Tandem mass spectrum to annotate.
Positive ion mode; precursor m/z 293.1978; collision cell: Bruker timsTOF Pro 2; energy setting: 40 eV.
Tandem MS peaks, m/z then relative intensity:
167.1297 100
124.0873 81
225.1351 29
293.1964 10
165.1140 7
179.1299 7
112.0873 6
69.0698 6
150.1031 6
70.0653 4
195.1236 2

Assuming [M+H]+, what neutral mass results? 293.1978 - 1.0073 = 292.1905 Da.
There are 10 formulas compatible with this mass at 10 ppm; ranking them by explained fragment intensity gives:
C15H24N4O2 +2.0 ppm, 100%
C13H29N2O3P -3.6 ppm, 100%
C8H21FN10O +7.3 ppm, 95%
C8H24N10S -0.3 ppm, 91%
C14H29ClN2O2 -4.2 ppm, 27%
Result: C15H24N4O2 (+2.0 ppm, RDBE 6). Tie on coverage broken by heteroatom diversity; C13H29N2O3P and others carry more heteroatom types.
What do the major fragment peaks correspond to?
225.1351 C10H17N4O2+, loss of C5H8
179.1299 C9H15N4+, loss of C6H10O2
167.1297 C8H15N4+, loss of C7H10O2
165.1140 C8H13N4+, loss of C7H12O2
124.0873 C6H10N3+, loss of C9H15NO2
Pieces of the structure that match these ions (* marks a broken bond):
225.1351 *OCC(=O)N1CCn2c(nnc2C(C)C)C1
167.1297 *N1CCn2c(nnc2C(C)C)C1
165.1140 *N1CCn2c(nnc2C(C)C)C1
Note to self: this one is CC(C)c1nnc2n1CCN(C(=O)COC1CCCC1)C2, C15H24N4O2.
